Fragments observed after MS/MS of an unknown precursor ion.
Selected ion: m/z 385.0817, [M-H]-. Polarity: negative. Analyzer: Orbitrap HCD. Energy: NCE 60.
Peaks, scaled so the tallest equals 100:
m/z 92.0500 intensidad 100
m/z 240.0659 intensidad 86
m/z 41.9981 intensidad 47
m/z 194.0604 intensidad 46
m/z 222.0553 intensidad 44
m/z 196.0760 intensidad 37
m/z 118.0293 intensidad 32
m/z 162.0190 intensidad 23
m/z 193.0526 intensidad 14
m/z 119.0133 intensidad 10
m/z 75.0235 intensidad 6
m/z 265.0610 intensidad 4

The [M-H]- assignment implies a neutral mass of 385.0817 + 1.0073 = 386.0890 Da.
Q: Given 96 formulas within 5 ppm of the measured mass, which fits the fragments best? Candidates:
C15H11FN8O4 +0.6 ppm, 100%
C16H15N6O4P -0.7 ppm, 100%
C17H15ClN6O3 -1.1 ppm, 100%
C11H16ClN10O2P +1.5 ppm, 100%
C22H14N2O5 -3.4 ppm, 100%
Result: C22H14N2O5 (-3.4 ppm, RDBE 17). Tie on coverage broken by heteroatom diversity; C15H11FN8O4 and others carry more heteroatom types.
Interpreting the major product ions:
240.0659 C14H10NO3-, loss of C8H3NO2
222.0553 C14H8NO2-, loss of C8H5NO3
196.0760 C13H10NO-, loss of C9H3NO4
194.0604 C13H8NO-, loss of C9H5NO4
162.0190 C8H4NO3-, loss of C14H9NO2
119.0133 C7H3O2-, loss of C15H10N2O3
118.0293 C7H4NO-, loss of C15H9NO4
92.0500 C6H6N-, loss of C16H7NO5
41.9981 CNO-, loss of C21H13NO4; cyanate
The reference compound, O=C(O)c1cccc(NC(=O)c2ccc3c(c2)C(=O)N(c2ccccc2)C3=O)c1, has the formula C22H14N2O5.
